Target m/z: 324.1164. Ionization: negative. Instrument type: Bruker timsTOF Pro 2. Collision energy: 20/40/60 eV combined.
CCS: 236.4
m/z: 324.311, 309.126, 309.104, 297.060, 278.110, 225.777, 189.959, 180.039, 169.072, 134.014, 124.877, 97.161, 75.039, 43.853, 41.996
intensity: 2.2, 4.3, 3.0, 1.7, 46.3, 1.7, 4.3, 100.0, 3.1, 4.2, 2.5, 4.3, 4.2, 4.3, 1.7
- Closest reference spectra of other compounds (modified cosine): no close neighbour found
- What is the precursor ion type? [M+HCOO]-
- Which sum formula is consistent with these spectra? C14H15F2N3O
- Structure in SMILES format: OC1CCCCC1Nc1ncnc2cc(F)c(F)cc12
